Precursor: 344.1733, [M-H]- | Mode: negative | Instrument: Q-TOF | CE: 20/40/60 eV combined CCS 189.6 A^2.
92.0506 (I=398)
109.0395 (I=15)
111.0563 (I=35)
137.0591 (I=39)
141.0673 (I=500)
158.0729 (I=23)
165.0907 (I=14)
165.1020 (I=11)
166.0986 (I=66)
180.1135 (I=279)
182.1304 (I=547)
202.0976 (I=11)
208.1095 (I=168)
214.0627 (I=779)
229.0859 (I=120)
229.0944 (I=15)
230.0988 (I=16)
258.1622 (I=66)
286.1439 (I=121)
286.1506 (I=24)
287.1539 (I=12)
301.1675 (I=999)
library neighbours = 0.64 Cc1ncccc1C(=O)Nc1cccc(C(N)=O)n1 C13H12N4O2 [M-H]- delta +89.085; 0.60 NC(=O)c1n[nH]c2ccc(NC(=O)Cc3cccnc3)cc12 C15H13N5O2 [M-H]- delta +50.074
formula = C17H23N5O3
smiles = Cc1c(NC(=O)C(NC(N)=O)C(C)C)c(=O)n(-c2ccccc2)n1C
